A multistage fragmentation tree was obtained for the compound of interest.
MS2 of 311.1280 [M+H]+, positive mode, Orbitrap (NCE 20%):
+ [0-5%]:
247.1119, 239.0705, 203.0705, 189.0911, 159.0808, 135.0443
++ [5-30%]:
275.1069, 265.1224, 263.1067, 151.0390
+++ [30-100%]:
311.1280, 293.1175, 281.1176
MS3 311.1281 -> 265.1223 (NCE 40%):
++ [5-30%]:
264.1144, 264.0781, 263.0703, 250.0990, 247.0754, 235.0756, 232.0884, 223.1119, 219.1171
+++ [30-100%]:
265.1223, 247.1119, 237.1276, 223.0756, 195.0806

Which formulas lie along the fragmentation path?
C19H19O4+ -(CH2O2)-> C18H17O2+
{"formula": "C19H18O4", "smiles": "O=C1c2cccc(O)c2C(O)c2ccc3c(c21)C(O)CC(C)C3"}
